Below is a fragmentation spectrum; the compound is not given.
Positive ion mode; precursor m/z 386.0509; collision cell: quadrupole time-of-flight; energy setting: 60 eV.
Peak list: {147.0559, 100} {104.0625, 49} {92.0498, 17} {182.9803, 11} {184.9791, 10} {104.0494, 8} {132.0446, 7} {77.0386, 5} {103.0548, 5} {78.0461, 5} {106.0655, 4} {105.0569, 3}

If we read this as [M+H]+, the neutral should be 386.0509 - 1.0073 = 385.0436 Da.
Allowing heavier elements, C18H16BrN3O2 fits at +2.7 ppm (RDBE 12).
Can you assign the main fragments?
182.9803 C8H8Br+, loss of C10H9N3O2
147.0559 C8H7N2O+, loss of C10H10BrNO
104.0625 C8H8+, loss of C10H9BrN3O2
103.0548 C8H7+, loss of C10H10BrN3O2
78.0461 C6H6+, loss of C12H11BrN3O2
77.0386 C6H5+, loss of C12H12BrN3O2; phenyl
Substructures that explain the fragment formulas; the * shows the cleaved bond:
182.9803 *C(C)c1ccc(Br)cc1
147.0559 *n1ncc(=O)c2ccccc21
104.0625 *c1ccc(C(*)C)cc1
103.0548 *c1ccc(C(*)C)cc1
Name: N-[1-(4-bromophenyl)ethyl]-2-(4-oxo-1,4-dihydrocinnolin-1-yl)acetamide; Formula: C18H16BrN3O2; SMILES: CC(NC(=O)Cn1ncc(=O)c2ccccc21)c1ccc(Br)cc1
